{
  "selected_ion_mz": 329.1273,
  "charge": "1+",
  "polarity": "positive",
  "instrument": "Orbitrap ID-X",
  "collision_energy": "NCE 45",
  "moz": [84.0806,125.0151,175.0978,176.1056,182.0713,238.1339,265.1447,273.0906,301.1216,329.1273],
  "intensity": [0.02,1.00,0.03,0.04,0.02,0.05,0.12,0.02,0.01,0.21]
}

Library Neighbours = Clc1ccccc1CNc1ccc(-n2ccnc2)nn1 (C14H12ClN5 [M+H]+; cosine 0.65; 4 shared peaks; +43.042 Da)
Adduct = [M+H]+
Candidate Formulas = C16H17ClN6 (-0.9 ppm), C8H21ClN8O2S (+1.1 ppm), C15H21ClN2O4 (+3.2 ppm), C17H12N8 (+4.7 ppm); 28 CHNOPSFCl formulas within 5 ppm
Formula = C16H17ClN6
Groups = benzene ring; piperidine; pyrimidine; aryl chloride
Smiles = C1CCCN(c2ncnc3c2nnn3Cc2ccccc2Cl)C1
